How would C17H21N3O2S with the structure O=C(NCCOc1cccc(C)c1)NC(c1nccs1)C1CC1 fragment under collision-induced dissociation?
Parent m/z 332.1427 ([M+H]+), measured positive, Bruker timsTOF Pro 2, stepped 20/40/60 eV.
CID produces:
ABUNDANT:
138.038
LESS ABUNDANT:
123.015, 136.022, 155.065, 223.018, 140.035, 98.007
